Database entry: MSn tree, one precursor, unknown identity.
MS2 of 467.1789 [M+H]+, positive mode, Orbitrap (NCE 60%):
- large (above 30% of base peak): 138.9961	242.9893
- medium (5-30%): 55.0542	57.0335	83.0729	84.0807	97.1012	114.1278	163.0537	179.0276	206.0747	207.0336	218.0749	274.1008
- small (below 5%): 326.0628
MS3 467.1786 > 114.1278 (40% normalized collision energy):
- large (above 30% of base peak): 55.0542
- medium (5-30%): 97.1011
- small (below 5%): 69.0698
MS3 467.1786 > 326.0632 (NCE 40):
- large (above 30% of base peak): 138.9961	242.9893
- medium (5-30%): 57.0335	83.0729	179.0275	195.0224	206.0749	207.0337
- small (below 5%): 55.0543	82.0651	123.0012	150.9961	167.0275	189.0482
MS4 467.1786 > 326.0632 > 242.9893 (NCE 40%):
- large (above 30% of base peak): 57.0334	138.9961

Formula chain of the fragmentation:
C21H31N4O4S2+ -(C14H15N3O4S2)-> C7H16N+
Which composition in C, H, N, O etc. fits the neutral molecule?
C21H30N4O4S2
Give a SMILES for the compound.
C1C(C(=O)NC2CCC(C)CC2)CCCN1S(=O)(=O)c1cc(-c2noc(CC)n2)cs1
Identify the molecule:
1-{[4-(5-ETHYL-1,2,4-OXADIAZOL-3-YL)THIOPHEN-2-YL]SULFONYL}-N-(4-METHYLCYCLOHEXYL)PIPERIDINE-3-CARBOXAMIDE
